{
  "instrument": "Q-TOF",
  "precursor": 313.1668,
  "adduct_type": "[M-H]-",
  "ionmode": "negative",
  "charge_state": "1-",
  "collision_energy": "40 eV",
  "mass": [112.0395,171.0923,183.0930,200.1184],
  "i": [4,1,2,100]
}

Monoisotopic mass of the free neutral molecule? 314.1743. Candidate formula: C17H22N4O2. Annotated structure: CCC(=O)NCC(=O)N1CCC(c2nc3ccccc3[nH]2)CC1. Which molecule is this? N-{2-[4-(1H-1,3-benzodiazol-2-yl)piperidin-1-yl]-2-oxoethyl}propanamide.
